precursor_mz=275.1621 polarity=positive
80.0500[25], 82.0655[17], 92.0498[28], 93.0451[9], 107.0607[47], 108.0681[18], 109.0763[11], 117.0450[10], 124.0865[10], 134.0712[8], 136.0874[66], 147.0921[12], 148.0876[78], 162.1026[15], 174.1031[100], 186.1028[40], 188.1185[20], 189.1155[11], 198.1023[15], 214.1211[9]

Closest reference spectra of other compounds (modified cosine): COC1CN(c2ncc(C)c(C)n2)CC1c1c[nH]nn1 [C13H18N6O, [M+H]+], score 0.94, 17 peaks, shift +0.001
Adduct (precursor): [M+H]+
Formula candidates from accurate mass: C15H21F3O (+1.4 ppm), C13H18N6O (+2.2 ppm), C7H20F2N6O3 (-6.1 ppm); 14 CHNOPSFCl formulas within 10 ppm
What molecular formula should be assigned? C13H18N6O
Structure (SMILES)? COC1CN(c2nc(C)cc(C)n2)CC1c1c[nH]nn1
Instrument: Bruker timsTOF Pro 2
CE: 40 eV
CCS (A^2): 165.0
